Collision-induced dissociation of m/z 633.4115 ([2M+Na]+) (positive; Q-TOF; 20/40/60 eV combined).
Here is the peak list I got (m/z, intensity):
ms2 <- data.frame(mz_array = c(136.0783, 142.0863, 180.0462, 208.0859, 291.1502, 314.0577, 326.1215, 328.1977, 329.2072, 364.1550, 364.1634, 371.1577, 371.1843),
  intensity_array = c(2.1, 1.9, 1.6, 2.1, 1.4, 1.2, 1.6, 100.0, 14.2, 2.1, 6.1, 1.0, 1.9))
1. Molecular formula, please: C17H27N3O2
2. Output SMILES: COCCC1CCCCN(C(=O)c2cncnc2C(C)C)C1
3. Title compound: 3-(2-methoxyethyl)-1-[4-(propan-2-yl)pyrimidine-5-carbonyl]azepane
